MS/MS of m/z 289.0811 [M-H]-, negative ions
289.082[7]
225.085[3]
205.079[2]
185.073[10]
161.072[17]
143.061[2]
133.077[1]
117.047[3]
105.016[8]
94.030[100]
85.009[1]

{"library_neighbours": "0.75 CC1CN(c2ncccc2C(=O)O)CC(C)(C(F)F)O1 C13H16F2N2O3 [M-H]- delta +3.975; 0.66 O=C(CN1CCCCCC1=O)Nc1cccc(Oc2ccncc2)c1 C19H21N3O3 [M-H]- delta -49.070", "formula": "C12H13F3N2O3", "smiles": "O=C(O)c1cccnc1N1CCOC(CC(F)(F)F)C1", "instrument": "Bruker timsTOF Pro 2", "collision_energy": "stepped 20/40/60 eV", "ccs": "159.5"}
